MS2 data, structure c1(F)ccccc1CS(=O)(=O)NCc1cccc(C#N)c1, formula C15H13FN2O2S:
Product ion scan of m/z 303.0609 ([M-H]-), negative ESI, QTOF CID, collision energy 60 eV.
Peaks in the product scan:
+++ [30-100%]: 116.0501 / 102.0349 / 63.9628
++ [5-30%]: 217.0761 / 109.0461 / 77.9650
+ [0-5%]: 127.0295 / 117.0711
